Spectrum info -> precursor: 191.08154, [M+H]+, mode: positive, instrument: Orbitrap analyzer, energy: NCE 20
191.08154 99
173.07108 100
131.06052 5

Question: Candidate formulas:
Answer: C10H10N2O2 (+0.2 ppm), C5H11ClN6 (+4.7 ppm)
Question: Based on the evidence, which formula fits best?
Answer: C10H10N2O2
Question: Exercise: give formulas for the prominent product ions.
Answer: 173.07108 C10H9N2O+, 131.06052 C8H7N2+
Question: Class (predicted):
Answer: Organoheterocyclic compounds / Benzimidazoles
Question: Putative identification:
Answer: Procodazole
Question: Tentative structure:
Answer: O=C(O)CCc1nc2ccccc2[nH]1
